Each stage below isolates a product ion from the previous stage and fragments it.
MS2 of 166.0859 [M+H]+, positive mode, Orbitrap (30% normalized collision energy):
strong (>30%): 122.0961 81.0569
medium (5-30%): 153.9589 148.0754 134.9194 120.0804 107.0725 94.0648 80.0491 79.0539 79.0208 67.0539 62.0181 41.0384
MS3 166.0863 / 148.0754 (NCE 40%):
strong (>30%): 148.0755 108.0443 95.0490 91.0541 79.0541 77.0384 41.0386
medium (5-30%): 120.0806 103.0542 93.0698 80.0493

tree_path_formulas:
C9H12NO2+, minus H2O gives C9H10NO+
{"formula": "C9H11NO2", "smiles": "c1(C)c(C(=O)O)ccn1C1CC1"}
